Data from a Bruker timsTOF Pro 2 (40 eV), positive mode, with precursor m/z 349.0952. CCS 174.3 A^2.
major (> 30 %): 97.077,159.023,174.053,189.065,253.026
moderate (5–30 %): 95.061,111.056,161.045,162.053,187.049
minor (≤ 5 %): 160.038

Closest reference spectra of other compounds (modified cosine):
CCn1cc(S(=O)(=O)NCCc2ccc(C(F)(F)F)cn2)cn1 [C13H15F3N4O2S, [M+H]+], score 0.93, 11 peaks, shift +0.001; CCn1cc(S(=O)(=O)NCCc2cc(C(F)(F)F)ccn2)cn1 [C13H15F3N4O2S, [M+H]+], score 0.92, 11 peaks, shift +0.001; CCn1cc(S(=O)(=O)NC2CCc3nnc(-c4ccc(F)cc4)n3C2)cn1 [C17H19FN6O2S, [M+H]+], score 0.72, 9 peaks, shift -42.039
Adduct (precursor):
[M+H]+
Mass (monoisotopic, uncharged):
348.0868
Which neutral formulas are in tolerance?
C13H18FN2O6P (-2.1 ppm), C13H15F3N4O2S (+3.3 ppm), C17H20Cl2F2O (+5.7 ppm), C14H17FO9 (+6.5 ppm), C10H20O13 (-7.1 ppm); 109 CHNOPSFCl formulas within 10 ppm
Which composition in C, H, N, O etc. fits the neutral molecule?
C13H15F3N4O2S
For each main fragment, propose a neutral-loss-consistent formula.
253.026 C8H8F3N2O2S+; 189.065 C8H8F3N2+; 174.053 C8H7F3N+; 162.053 C7H7F3N+; 97.077 C5H9N2+
Top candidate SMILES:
Cc1c(S(=O)(=O)NCCc2ccc(C(F)(F)F)cn2)cnn1C
